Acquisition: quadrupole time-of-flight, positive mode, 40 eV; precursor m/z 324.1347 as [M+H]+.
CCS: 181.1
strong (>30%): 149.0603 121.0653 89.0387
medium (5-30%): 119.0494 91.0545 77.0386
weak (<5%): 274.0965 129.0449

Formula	C18H17N3O3
Rdbe	12
Smiles	COCc1cccc(C(=O)NCc2nc3ccccc3c(=O)[nH]2)c1
